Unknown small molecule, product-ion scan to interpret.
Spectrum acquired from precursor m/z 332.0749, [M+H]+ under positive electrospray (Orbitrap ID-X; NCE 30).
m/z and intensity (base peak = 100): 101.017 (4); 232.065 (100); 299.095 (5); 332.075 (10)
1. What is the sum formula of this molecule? C13H13N7S2
2. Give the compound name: 6-{[(5-methyl-1,3,4-thiadiazol-2-yl)sulfanyl]methyl}-N-phenyl-1,3,5-triazine-2,4-diamine
3. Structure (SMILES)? Cc1nnc(SCc2nc(N)nc(Nc3ccccc3)n2)s1
